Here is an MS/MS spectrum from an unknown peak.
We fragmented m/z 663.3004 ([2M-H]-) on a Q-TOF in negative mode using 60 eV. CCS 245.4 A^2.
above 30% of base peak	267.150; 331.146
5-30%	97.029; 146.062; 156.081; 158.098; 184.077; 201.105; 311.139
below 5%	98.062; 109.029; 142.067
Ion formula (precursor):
C36H41F2N4O6-
Annotate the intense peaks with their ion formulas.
331.146 C18H20FN2O3-; 311.139 C18H19N2O3-; 267.150 C17H19N2O-; 184.077 C12H10NO-; 158.098 C11H12N-; 156.081 C11H10N-; 146.062 C6H9FNO2-; 97.029 C5H5O2-
What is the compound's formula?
C18H21FN2O3
Structure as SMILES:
Cn1cc(CCC(=O)N2CCC(C(F)C(=O)O)C2)c2ccccc21
